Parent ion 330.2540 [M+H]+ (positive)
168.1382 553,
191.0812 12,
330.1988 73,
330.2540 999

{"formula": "C20H31N3O", "smiles": "c1ccc(N2CCN(C3CCN(CC4CCCO4)CC3)CC2)cc1", "instrument": "Orbitrap ID-X", "collision_energy": "20% (normalized)"}
